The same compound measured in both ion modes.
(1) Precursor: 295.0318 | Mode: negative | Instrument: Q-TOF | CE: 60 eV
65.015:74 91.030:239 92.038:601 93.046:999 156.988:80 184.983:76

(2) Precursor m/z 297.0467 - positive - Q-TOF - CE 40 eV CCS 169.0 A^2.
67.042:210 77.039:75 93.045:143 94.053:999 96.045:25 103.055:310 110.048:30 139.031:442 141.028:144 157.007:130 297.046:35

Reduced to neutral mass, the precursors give 296.0391 from 295.0318 as [M-H]-, 296.0394 from 297.0467 as [M+H]+.
Neutral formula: C13H13ClN2O2S
For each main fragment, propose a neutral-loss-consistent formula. from the [M-H]- precursor, 184.983 C8H6ClOS-; 156.988 C7H6ClS-; 93.046 C5H5N2-; 92.038 C5H4N2-; 91.030 C5H3N2-
Top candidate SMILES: Cc1cc(S(=O)(=O)Nc2ccncc2)c(C)cc1Cl
